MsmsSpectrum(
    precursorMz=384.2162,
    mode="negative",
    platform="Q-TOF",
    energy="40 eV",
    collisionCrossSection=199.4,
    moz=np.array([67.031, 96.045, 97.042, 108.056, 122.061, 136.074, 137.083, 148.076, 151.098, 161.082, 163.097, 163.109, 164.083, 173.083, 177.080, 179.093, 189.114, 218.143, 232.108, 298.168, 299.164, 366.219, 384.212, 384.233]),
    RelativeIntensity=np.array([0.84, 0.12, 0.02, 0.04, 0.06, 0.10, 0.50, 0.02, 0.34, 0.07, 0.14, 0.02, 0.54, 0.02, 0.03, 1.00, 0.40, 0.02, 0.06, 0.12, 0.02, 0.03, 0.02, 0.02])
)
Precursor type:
[M-H]-
What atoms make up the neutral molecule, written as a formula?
C19H27N7O2
SMILES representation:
CN(C)c1cc(N2CC(O)CC2CNC(=O)C2CC(n3cccn3)C2)ncn1
